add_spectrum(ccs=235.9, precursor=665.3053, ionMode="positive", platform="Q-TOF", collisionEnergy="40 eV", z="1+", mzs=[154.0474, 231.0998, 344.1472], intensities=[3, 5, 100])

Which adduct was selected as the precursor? [2M+Na]+. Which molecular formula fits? C17H23NO5. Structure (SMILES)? COc1ccc(CCCCC(=O)N2CCOCC2C(=O)O)cc1. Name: 4-[5-(4-methoxyphenyl)pentanoyl]morpholine-3-carboxylic acid.
